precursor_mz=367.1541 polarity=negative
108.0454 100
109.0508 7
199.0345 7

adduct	[M+Cl]-
formula	C17H24N4O3
fragments	108.0454 C6H6NO-
smiles	O=C(NCc1cn(C2CC2)c(=O)[nH]c1=O)C12CCCCC1NCC2
instrument	Bruker timsTOF Pro 2
collision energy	60 eV
ccs	187.1
